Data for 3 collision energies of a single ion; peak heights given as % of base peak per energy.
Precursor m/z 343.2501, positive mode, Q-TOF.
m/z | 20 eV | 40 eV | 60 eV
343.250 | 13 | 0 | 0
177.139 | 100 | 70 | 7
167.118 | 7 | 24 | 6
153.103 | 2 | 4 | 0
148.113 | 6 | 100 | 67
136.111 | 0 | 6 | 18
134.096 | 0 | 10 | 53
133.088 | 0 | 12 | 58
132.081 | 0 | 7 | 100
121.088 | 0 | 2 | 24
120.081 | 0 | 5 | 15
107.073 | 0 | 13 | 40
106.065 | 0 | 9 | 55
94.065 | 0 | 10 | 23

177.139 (C11H17N2+) rules the low-energy spectrum, and 132.081 (C9H10N+) rules the high-energy one.
1. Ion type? [M+H]+
2. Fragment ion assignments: 177.139 C11H17N2+; 167.118 C9H15N2O+; 148.113 C10H14N+; 136.111 C9H14N+; 134.096 C9H12N+; 133.088 C9H11N+; 132.081 C9H10N+; 121.088 C8H11N+
3. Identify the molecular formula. C20H30N4O
4. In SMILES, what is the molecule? CCn1cc(C2OCCC2CNCc2cnccc2C(C)(C)C)cn1
